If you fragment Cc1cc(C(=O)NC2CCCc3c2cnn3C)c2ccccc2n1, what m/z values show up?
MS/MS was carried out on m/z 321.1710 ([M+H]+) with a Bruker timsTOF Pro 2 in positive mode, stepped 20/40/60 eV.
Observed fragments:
+, below 5%	128.051 [C9H6N+] / 142.066 [C10H8N+] / 143.074 [C10H9N+]
++, 5-30%	135.092 [C8H11N2+] / 144.082 [C10H10N+] / 159.092 [C10H11N2+] / 321.171 [C19H21N4O+]
+++, above 30% of base peak	187.088 [C11H11N2O+]
Collision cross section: 184.8
